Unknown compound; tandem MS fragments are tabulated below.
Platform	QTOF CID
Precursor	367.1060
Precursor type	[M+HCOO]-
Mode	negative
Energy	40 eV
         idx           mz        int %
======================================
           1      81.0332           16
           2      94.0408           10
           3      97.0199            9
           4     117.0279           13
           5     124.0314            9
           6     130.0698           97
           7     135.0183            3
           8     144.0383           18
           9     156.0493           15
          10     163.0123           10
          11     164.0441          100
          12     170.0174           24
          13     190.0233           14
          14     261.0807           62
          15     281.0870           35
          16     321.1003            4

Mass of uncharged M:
322.1075
What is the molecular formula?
C12H17F3N4OS
Functional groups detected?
urea; thioether; pyrazole; trifluoromethyl
Which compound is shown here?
3-[(2-methylthiolan-2-yl)methyl]-1-[1-(2,2,2-trifluoroethyl)-1H-pyrazol-4-yl]urea
Which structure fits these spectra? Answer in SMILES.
CC1(CNC(=O)Nc2cnn(CC(F)(F)F)c2)CCCS1
